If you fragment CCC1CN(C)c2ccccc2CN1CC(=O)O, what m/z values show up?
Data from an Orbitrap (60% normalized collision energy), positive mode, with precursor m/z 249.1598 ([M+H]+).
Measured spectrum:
134.096   100 C9H12N+; 144.081   52 C10H10N+; 82.065   43 C5H8N+; 158.097   38 C11H12N+; 55.054   38 C4H7+; 120.081   32 C8H10N+; 118.065   30 C8H8N+; 42.034   26 C2H4N+; 91.054   25 C7H7+; 162.128   25 C11H16N+; 70.065   23 C4H8N+; 145.089   19 C10H11N+; 119.073   16 C8H9N+; 106.065   14 C7H8N+; 107.073   14 C7H9N+; 132.081   14 C9H10N+
